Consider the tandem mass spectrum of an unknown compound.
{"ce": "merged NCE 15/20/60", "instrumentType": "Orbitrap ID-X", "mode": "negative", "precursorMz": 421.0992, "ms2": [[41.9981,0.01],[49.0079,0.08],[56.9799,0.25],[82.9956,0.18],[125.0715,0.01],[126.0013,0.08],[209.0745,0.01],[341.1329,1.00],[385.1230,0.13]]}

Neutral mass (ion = [M+Cl]-): 421.0992 - 34.9694 = 386.1298 Da.
Of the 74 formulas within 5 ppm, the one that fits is C20H22N2O4S (-0.6 ppm, RDBE 11).
Identify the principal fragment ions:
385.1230 C20H21N2O4S-, loss of hydrogen chloride (ClH)
341.1329 C19H21N2O2S-, loss of CHClO2
126.0013 C5H4NOS-, loss of C15H18ClNO3
82.9956 C4H3S-, loss of C16H19ClN2O4
Candidate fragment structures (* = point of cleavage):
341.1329 *c1ccc(C(=O)NC2CCN(C(=O)CCc3ccccc3)CC2)s1
126.0013 *NC(=O)c1ccc(*)s1
82.9956 *c1ccc(*)s1
The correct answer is 5-{[1-(3-phenylpropanoyl)piperidin-4-yl]carbamoyl}thiophene-2-carboxylic acid, C20H22N2O4S, SMILES O=C(O)c1ccc(C(=O)NC2CCN(C(=O)CCc3ccccc3)CC2)s1.
